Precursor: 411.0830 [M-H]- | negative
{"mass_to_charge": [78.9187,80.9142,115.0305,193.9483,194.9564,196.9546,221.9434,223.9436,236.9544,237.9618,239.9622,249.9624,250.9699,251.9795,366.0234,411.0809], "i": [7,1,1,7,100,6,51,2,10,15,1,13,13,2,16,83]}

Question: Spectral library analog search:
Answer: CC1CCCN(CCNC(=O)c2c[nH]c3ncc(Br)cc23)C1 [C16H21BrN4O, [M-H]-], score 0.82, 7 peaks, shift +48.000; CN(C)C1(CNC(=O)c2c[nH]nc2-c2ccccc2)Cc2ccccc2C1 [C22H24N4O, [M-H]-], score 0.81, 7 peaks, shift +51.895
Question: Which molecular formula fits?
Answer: C20H21BrN4O
Question: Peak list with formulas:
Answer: 366.0234 C18H13BrN3O-, 221.9434 C8H3BrN2O-, 194.9564 C7H4BrN2-
Question: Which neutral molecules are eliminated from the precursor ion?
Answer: C2H7N (dimethylamine or ethylamine) to 366.0234
Question: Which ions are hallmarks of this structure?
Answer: 78.9187 = bromide
Question: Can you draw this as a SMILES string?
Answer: C(NC(=O)c1c[nH]c2ncc(Br)cc12)C1(N(C)C)Cc2ccccc2C1
Question: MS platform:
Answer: Bruker timsTOF Pro 2
Question: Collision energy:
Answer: 40 eV
Question: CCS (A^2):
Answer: 195.8
